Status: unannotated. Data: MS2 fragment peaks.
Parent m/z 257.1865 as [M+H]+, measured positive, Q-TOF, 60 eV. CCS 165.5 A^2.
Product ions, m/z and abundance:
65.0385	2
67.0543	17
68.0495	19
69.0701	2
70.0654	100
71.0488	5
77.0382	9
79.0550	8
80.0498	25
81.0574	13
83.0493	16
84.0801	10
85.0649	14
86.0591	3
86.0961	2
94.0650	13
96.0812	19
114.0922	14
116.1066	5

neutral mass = 256.1787
precursor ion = C13H25N2O3+
fragments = 114.0922 C6H12NO+; 96.0812 C6H10N+; 85.0649 C5H9O+; 83.0493 C5H7O+; 80.0498 C5H6N+; 70.0654 C4H8N+; 68.0495 C4H6N+; 67.0543 C5H7+
formula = C13H24N2O3
rdbe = 3
groups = amide; secondary amine; morpholine
smiles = CC1COCC(C)N1C(=O)CNCC1CCCO1
name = 1-(3,5-dimethylmorpholin-4-yl)-2-{[(oxolan-2-yl)methyl]amino}ethan-1-one
